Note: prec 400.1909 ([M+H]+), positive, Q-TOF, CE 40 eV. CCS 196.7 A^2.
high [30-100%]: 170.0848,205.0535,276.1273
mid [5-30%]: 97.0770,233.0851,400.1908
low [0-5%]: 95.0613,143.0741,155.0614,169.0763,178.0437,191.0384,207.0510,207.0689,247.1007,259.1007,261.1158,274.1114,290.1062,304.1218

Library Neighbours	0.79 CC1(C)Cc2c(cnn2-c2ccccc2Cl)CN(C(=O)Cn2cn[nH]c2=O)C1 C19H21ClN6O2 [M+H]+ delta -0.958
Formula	C21H26ClN5O
Fragments	276.1273 C15H19ClN3+; 205.0535 C11H10ClN2+; 170.0848 C11H10N2+
Smiles	CC1(C)Cc2c(cnn2-c2ccccc2Cl)CN(C(=O)C(N)CCCC#N)C1
